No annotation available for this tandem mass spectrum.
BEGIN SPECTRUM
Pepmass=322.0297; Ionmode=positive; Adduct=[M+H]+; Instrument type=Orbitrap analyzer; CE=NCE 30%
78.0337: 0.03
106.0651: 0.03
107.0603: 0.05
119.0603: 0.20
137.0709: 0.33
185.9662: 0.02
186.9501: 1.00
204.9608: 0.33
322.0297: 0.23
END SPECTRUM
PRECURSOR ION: C12H13BrN5O+
FRAGMENTS: 186.9501 C5H4BrN2O+, 119.0603 C7H7N2+, 107.0603 C6H7N2+
FORMULA: C12H12BrN5O
NAME: 4-bromo-1-methyl-N'-[1-(4-pyridinyl)ethylidene]-1H-pyrazole-3-carbohydrazide
SMILES: CC(=NNC(=O)c1nn(C)cc1Br)c1ccncc1
